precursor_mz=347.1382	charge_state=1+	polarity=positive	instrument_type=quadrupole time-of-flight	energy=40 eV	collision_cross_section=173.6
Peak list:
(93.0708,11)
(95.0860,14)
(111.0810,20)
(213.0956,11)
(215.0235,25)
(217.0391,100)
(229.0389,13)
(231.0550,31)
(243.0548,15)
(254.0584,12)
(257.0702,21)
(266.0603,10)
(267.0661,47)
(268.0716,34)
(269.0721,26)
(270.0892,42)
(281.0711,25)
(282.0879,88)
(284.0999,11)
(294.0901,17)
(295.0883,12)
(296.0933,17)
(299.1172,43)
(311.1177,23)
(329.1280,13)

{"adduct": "[M+H]+", "formula": "C16H18F4N2O2", "fragments": "311.1177 C16H15F4N2+, 299.1172 C15H15F4N2+, 296.0933 C15H12F4N2+, 294.0901 C16H12F4N+, 282.0879 C15H12F4N+, 270.0892 C14H12F4N+, 257.0702 C12H9F4N2+, 111.0810 C7H11O+", "smiles": "CC1(CO)CN(c2cc(C(F)(F)F)c(F)cc2C#N)CC1(C)CO", "name": "2-[(3R,4S)-3,4-bis(hydroxymethyl)-3,4-dimethylpyrrolidin-1-yl]-5-fluoro-4-(trifluoromethyl)benzonitrile"}
